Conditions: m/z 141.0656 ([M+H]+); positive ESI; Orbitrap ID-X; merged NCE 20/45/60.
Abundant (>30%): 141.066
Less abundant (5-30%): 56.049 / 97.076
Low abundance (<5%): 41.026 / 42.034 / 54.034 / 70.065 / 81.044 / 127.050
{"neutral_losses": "CO2 (carbon dioxide) to 97.076", "formula": "C6H8N2O2", "smiles": "Cc1ncc(C(=O)O)n1C"}
